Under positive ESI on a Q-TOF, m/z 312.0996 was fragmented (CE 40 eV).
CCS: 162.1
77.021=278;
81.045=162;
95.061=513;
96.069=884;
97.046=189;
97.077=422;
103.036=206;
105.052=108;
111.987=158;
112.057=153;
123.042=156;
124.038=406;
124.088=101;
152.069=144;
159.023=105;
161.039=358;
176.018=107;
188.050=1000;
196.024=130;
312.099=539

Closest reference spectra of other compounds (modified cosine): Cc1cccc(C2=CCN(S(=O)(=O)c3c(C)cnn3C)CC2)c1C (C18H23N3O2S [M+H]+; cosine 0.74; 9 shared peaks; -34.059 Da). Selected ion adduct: [M+H]+. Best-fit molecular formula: C11H16F3N3O2S. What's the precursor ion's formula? C11H17F3N3O2S+. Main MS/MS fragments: 188.050 C6H10N3O2S+, 161.039 C5H9N2O2S+, 97.077 C5H9N2+, 96.069 C5H8N2+, 77.021 C3H3F2+. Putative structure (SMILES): Cc1cnn(C)c1S(=O)(=O)N1CC(C)(CC(F)(F)F)C1.
